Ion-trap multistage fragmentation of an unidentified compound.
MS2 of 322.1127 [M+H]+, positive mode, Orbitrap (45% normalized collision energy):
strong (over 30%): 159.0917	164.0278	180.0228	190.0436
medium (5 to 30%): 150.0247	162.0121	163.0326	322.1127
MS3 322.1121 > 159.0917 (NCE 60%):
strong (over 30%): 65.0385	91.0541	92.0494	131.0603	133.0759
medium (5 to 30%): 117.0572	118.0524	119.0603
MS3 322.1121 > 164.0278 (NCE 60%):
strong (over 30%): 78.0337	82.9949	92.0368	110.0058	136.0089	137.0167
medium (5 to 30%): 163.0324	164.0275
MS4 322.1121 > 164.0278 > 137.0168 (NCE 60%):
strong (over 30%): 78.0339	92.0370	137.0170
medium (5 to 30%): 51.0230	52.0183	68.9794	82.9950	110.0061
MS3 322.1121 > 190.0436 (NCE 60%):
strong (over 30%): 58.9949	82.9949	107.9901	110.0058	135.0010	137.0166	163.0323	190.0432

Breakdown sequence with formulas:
C17H16N5S+ -(C7H5N3S)-> C10H11N2+
C17H16N5S+ -(C10H10N2)-> C7H6N3S+ -(CHN)-> C6H5N2S+
C17H16N5S+ -(C8H8N2)-> C9H8N3S+
formula: C17H15N5S
smiles: Cc1nc2ccccc2n1C1CN(c2nc3cnccc3s2)C1
